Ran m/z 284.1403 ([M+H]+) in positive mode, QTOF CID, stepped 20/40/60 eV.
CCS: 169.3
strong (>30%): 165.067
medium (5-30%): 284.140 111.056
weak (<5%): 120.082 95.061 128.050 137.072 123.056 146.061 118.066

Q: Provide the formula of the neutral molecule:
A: C16H17N3O2
Q: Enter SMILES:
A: C(Cc1nnc(C2CC2)o1)C(=O)N1CCc2ccccc21
